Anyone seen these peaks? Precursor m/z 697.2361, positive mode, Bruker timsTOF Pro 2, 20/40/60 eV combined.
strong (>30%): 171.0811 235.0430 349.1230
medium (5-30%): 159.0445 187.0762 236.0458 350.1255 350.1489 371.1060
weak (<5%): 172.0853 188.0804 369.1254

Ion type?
[2M+H]+
Formula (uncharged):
C17H20N2O4S
Assign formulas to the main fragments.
235.0430 C12H11O3S+; 171.0811 C12H11O+
Sum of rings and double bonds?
9
Please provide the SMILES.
CCOc1ccc(S(=O)(=O)NC2CC(=O)N(C)C2)c2ccccc12
